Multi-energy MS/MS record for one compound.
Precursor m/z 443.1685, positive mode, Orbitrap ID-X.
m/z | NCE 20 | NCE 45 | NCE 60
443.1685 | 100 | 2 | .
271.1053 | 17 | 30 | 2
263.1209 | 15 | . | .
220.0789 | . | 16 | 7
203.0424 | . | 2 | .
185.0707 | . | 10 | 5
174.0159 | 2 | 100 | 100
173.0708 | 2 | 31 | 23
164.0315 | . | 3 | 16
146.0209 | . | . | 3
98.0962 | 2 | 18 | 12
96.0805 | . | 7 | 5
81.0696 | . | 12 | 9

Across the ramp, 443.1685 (C23H22F3N4O2+) is the base peak at the low end and 174.0159 (C7H3F3NO+) at the high end.
Adduct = [M+H]+
Fragments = 271.1053 C13H14F3N2O+; 174.0159 C7H3F3NO+; 173.0708 C10H9N2O+; 98.0962 C6H12N+; 81.0696 C6H9+
Formula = C23H21F3N4O2
Smiles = O=C(c1ccc(C(F)(F)F)nc1)N1CCC(Cn2nc(-c3ccccc3)ccc2=O)CC1
